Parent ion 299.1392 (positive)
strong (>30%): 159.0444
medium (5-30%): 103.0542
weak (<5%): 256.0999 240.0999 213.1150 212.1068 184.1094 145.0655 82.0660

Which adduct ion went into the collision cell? [M+H-CH3OH]+
What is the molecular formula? C18H22N2O4
Functional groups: amide; methoxy; benzene ring; pyrrolidine; furan
Structure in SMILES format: CNC(=O)C1(COC)CCCN1C(=O)c1cc2cccc(C)c2o1
Name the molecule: 2-(methoxymethyl)-N-methyl-1-(7-methyl-1-benzofuran-2-carbonyl)pyrrolidine-2-carboxamide
MS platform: Bruker timsTOF Pro 2
Collision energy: 40 eV
Collision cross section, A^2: 169.3
